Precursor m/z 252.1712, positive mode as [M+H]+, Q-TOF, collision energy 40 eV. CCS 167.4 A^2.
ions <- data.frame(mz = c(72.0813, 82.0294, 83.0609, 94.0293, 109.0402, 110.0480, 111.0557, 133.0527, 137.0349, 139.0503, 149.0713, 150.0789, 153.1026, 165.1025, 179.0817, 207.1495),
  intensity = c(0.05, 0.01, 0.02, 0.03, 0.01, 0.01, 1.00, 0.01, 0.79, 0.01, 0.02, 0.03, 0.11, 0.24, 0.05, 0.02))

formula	C13H21N3O2
name	2-amino-3-methyl-N-(5-propoxypyridin-3-yl)butanamide
smiles	CCCOc1cncc(NC(=O)C(N)C(C)C)c1
